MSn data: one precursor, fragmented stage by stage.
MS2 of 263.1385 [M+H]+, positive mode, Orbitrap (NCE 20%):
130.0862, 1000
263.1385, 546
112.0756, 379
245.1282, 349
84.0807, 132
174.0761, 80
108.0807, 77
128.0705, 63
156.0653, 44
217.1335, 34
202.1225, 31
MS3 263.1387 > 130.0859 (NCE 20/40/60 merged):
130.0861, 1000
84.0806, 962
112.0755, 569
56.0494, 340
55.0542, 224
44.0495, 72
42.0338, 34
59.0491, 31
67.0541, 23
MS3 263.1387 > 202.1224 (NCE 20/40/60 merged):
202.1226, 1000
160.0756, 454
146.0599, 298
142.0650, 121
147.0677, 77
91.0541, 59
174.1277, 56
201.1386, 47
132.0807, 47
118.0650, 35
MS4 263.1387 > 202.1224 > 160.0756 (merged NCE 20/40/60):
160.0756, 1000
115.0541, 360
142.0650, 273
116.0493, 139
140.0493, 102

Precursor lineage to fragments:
C14H19N2O3+ -(C8H7NO)-> C6H12NO2+
C14H19N2O3+ -(CH3NO2)-> C13H16NO+ -(C3H6)-> C10H10NO+
Give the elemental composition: C14H18N2O3. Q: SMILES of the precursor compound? Cc1cccc(NC(=O)N2CCCC(C(=O)O)C2)c1.
